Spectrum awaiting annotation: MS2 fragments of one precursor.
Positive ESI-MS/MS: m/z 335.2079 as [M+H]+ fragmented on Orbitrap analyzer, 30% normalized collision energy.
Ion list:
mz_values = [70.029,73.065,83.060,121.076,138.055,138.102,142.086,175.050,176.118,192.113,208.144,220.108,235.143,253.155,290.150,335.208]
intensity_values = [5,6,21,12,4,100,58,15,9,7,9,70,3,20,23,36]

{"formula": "C17H26N4O3", "name": "(4S,5S)-4-(2,2-dimethylmorpholine-4-carbonyl)-1-ethyl-5-(1-methyl-1H-imidazol-2-yl)pyrrolidin-2-one", "smiles": "n1(C)ccnc1C1C(C(=O)N2CCOC(C)(C)C2)CC(=O)N1CC"}
